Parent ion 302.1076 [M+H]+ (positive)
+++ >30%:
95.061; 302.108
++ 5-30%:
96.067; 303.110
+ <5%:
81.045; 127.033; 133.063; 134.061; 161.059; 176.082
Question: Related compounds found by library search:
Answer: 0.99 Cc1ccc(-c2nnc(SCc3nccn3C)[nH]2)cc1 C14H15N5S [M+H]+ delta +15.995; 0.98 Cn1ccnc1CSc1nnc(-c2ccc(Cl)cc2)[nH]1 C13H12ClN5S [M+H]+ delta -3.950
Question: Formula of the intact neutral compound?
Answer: C14H15N5OS
Question: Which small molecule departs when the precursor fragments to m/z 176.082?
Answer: C5H6N2S
Question: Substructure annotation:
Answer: methoxy; thioether; benzene ring; imidazole
Question: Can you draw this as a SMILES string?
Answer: COc1ccc(-c2nnc(SCc3nccn3C)[nH]2)cc1
Question: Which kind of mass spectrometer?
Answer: Bruker timsTOF Pro 2
Question: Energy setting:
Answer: 20/40/60 eV combined
Question: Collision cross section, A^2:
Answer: 171.5
